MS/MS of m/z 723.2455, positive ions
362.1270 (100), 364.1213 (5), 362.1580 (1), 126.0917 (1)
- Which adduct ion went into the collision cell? [2M+H]+
- What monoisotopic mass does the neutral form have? 361.1193
- Determine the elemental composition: C18H20ClN3O3
- Major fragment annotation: 362.1270 C18H21ClN3O3+
- Enter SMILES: CC(C)N1CC(NC(=O)Cc2coc(-c3ccc(Cl)cc3)n2)CC1=O
- MS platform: Bruker timsTOF Pro 2
- Collision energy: 20 eV
- CCS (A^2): 264.8
